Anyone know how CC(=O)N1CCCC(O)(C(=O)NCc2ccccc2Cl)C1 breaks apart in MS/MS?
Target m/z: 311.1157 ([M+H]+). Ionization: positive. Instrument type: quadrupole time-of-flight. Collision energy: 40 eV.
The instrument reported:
#Mass  Relative intensity %  Annotation
84.081  21  C5H10N+
100.076  27  C5H10NO+
110.061  8  C6H8NO+
125.016  100  C7H6Cl+
126.092  3  C7H12NO+
142.042  8  C7H9ClN+
240.079  3  C12H15ClNO2+
269.107  8  C13H18ClN2O2+
